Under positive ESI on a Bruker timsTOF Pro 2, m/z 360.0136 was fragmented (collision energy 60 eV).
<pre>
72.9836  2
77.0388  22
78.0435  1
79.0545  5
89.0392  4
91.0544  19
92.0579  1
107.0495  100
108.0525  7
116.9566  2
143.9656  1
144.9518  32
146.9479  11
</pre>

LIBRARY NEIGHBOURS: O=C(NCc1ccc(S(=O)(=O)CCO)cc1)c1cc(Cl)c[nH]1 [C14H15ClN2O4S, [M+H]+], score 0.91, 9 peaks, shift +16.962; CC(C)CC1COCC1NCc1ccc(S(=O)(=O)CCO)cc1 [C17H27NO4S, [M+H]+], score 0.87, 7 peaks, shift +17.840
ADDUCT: [M+H]+
CANDIDATE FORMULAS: C15H10ClN5S2 (-0.8 ppm), C14H14ClNO4S2 (+2.9 ppm), C9H3F6N5O4 (-7.2 ppm), C17H8ClF2N3S (-9.0 ppm); 133 CHNOPSFCl formulas within 10 ppm
FORMULA: C14H14ClNO4S2
FRAGMENTS: 144.9518 C5H2ClOS+, 91.0544 C7H7+, 89.0392 C7H5+, 79.0545 C6H7+, 77.0388 C6H5+
SMILES: O=C(NCc1ccc(S(=O)(=O)CCO)cc1)c1ccc(Cl)s1
